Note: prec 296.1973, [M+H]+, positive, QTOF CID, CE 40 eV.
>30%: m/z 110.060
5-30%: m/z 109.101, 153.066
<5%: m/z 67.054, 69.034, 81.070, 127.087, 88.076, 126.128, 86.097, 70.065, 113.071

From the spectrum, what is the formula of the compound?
C15H25N3O3
Fragment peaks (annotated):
153.066 C7H9N2O2+; 110.060 C6H8NO+; 109.101 C8H13+
Precursor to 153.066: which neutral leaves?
C8H17NO
Exam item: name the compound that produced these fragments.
3-[(4,5-dimethyl-1,3-oxazol-2-yl)methyl]-1-(2,2,5,5-tetramethyloxolan-3-yl)urea
2D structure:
Cc1nc(CNC(=O)NC2CC(C)(C)OC2(C)C)oc1C
